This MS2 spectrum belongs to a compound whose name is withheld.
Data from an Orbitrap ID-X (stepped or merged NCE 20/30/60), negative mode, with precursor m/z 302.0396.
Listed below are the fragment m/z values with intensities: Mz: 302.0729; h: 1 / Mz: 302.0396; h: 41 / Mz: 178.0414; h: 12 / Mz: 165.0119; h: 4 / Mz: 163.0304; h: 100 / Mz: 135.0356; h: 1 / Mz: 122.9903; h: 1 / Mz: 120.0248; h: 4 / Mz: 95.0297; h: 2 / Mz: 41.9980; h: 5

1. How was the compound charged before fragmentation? [M-H]-
2. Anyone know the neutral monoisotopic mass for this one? 303.0478
3. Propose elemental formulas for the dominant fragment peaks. 120.0248 C7H3FN-; 41.9980 CNO-
4. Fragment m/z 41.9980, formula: CNO-
5. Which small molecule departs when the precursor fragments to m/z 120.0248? C7H6N2O2S
6. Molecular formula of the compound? C14H10FN3O2S
7. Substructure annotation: amide; benzene ring; thiophene; aryl fluoride
8. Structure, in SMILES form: O=C(Nc1nnc(Cc2cccs2)o1)c1ccc(F)cc1
